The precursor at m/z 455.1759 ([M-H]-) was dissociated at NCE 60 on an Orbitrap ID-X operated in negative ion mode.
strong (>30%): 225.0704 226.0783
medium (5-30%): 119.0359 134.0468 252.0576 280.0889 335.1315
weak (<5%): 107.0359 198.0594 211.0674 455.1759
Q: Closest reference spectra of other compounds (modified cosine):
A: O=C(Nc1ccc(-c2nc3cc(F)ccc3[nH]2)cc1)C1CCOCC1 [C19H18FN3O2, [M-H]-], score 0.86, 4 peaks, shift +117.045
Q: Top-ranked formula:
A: C24H21FN8O
Q: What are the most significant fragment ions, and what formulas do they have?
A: 335.1315 C19H16FN4O-; 280.0889 C16H11FN3O-; 252.0576 C14H7FN3O-; 226.0783 C13H9FN3-; 134.0468 C5H4N5-
Q: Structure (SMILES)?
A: c1cc2nncn2nc1N1CCC(C(=O)Nc2ccc3nc(-c4cccc(F)c4)[nH]c3c2)CC1
